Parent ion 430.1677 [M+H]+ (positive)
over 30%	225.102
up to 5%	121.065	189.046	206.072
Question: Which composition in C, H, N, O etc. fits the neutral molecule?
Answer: C24H20FN5O2
Question: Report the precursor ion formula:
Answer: C24H21FN5O2+
Question: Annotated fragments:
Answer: 225.102 C14H13N2O+, 206.072 C10H9FN3O+
Question: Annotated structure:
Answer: c1ccc(-c2[nH]ncc2C(=O)NC(C)c2ccc(NC(=O)c3ccncc3)cc2)c(F)c1
Question: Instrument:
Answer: Orbitrap ID-X
Question: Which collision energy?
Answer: 20% (normalized)
